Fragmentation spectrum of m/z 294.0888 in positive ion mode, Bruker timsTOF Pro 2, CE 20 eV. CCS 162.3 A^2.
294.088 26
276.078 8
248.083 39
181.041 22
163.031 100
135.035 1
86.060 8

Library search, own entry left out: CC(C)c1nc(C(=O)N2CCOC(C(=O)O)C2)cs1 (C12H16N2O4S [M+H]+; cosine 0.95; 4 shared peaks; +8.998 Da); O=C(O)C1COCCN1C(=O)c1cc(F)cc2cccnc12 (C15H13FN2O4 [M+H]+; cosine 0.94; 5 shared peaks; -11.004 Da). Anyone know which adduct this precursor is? [M+H]+. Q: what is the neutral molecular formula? C13H12FN3O4. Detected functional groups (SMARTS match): carboxylic acid, amide, benzene ring, morpholine, imidazole, aryl fluoride. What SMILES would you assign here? O=C(O)C1COCCN1C(=O)c1cc(F)cc2[nH]cnc12.
